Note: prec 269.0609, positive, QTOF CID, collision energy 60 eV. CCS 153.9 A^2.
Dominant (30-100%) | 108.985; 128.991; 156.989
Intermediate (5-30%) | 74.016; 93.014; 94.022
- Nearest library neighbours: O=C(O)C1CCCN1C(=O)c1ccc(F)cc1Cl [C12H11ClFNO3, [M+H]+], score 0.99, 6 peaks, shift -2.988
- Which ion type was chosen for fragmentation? [M+H]+
- Molecular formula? C11H10ClFN4O
- Groups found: amide, benzene ring, aryl fluoride, aryl chloride
- Structure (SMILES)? Cc1nc(NC(=O)c2c(F)cccc2Cl)n(C)n1
- Name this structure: 2-chloro-N-(1,3-dimethyl-1H-1,2,4-triazol-5-yl)-6-fluorobenzamide
